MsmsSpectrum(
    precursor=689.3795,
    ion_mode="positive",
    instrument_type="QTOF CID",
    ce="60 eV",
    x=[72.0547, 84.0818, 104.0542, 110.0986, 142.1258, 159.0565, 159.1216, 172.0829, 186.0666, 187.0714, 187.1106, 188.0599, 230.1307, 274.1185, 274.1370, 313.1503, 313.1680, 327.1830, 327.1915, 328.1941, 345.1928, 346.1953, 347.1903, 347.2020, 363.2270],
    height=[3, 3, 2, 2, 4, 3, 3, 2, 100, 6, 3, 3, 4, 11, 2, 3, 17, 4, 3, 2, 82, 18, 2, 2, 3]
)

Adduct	[2M+H]+
Formula	C18H24N4O3
Precursor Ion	C36H49N8O6+
Smiles	COCC1CN(C(=O)c2ccc(-n3cncn3)c(C)c2)CC(C)(C)O1
Name	6-(methoxymethyl)-2,2-dimethyl-4-[3-methyl-4-(1H-1,2,4-triazol-1-yl)benzoyl]morpholine
